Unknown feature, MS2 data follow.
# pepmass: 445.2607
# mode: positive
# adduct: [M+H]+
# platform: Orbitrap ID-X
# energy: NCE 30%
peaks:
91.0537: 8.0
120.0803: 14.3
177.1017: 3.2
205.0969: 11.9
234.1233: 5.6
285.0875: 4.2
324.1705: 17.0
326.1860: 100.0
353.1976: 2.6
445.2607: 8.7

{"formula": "C27H32N4O2", "smiles": "Cc1ccc(NC(=O)Cn2c(C(C)C)nc3c(c2=O)CN(Cc2ccccc2)CC3)cc1C"}
